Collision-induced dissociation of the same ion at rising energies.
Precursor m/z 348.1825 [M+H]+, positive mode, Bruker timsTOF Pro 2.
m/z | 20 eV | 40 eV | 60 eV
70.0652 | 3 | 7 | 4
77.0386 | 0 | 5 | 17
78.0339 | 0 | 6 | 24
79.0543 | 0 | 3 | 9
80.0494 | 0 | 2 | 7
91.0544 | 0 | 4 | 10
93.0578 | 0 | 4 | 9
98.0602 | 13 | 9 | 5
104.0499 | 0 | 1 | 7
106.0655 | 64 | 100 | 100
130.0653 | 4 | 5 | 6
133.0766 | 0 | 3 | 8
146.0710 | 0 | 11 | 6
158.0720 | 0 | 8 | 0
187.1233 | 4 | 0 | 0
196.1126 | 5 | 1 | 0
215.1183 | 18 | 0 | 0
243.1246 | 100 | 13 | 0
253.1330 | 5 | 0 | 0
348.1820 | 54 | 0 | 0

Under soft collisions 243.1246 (C13H15N4O+) leads; under hard collisions 106.0655 (C7H8N+) leads.
Fragments	243.1246 C13H15N4O+, 146.0710 C8H8N3+, 106.0655 C7H8N+, 98.0602 C5H8NO+, 78.0339 C5H4N+, 77.0386 C6H5+
Formula	C20H21N5O
Smiles	CC(c1cccnc1)N(C(=O)Cn1cc(-c2ccccc2)nn1)C1CC1
